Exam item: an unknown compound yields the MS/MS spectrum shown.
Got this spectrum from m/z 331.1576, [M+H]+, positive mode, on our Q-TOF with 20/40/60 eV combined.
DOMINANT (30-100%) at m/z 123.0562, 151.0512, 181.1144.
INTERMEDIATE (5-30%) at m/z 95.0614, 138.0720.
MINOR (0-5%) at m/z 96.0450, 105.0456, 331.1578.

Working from [M+H]+: M = 331.1576 - 1.0073 = 330.1503 Da.
Mass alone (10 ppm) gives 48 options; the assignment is C17H19FN4O2, error +3.4 ppm, RDBE 10.
Formulas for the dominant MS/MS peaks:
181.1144 C10H14FN2+, loss of C7H6N2O2
151.0512 C7H7N2O2+, loss of C10H13FN2
138.0720 C8H9FN+, loss of C9H11N3O2
Putative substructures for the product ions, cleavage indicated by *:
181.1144 *N1CCN(c2ccccc2F)CC1
151.0512 *C(=O)Cn1nc(C)ccc1=O
Candidate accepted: Cc1ccc(=O)n(CC(=O)N2CCN(c3ccccc3F)CC2)n1, C17H19FN4O2.
